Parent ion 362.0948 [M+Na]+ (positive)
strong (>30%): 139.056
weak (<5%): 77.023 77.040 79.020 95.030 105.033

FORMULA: C15H18FN3O3S
PRECURSOR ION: C15H18FN3NaO3S+
FRAGMENTS: 139.056 C8H8FO+; 105.033 C7H5O+
SMILES: COc1ccc(CS(=O)(=O)c2nnc3n2CCCCC3)cc1F
NAME: 3-[(3-fluoro-4-methoxyphenyl)methanesulfonyl]-5H,6H,7H,8H,9H-[1,2,4]triazolo[4,3-a]azepine
INSTRUMENT: Bruker timsTOF Pro 2
COLLISION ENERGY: 40 eV
CCS: 181.9
